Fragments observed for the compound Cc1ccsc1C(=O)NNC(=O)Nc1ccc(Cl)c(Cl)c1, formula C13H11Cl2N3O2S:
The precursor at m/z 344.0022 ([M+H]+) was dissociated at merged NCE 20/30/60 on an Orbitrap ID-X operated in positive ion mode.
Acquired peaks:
strong (>30%): 125.0051 157.0427
medium (5-30%): 97.0102 99.0259 105.0699 183.0218
weak (<5%): 53.0383
